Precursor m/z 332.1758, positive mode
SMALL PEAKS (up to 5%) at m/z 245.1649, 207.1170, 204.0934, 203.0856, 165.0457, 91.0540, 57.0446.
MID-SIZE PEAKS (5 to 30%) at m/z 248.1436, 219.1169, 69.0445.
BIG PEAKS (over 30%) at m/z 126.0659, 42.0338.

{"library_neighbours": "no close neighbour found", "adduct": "[M+H-H2O]+", "formula": "C21H23N3O2", "precursor_ion": "C21H22N3O+", "fragments": "248.1436 C18H18N+, 126.0659 C5H8N3O+, 42.0338 C2H4N+", "rdbe": "12", "smiles": "Cc1noc(CN2CCC(O)(c3ccc(-c4ccccc4)cc3)CC2)n1", "instrument": "Orbitrap ID-X, MSn scans merged into one pseudo-MS2", "collision_energy": "merged NCE 20/30/40/60"}
